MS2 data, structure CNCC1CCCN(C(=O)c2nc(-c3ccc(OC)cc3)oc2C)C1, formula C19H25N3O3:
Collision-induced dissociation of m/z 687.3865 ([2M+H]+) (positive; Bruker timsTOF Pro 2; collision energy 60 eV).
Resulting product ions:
**++, 5-30%** 98.096 [C6H12N+] / 124.076 [C7H10NO+] / 127.121 [C7H15N2+] / 216.058 / 218.080 [C12H12NO3+]
**+++, >30%** 216.067 [C12H10NO3+] / 344.197 [C19H26N3O3+]
CCS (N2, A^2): 264.6
